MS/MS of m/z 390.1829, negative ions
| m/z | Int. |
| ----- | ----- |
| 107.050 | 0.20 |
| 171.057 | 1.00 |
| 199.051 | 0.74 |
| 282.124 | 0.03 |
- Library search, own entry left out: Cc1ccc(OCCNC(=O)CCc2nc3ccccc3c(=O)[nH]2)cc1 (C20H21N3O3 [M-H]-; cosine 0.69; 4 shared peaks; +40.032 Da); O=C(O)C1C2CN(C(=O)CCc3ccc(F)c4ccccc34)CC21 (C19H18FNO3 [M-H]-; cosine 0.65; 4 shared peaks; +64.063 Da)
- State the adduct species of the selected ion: [M-H]-
- Elemental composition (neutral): C23H25N3O3
- Functional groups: amide; benzene ring; piperidine; pyrimidine
- SMILES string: Cc1ccc(OC2CCN(C(=O)CCc3nc4ccccc4c(=O)[nH]3)CC2)cc1
- Instrument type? Bruker timsTOF Pro 2
- Energy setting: 40 eV
- CCS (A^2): 200.1
